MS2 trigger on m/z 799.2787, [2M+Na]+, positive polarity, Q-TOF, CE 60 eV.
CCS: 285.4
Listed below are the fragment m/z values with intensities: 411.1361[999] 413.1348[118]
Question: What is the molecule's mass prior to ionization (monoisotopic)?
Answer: 388.1457
Question: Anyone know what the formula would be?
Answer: C20H24N2O4S
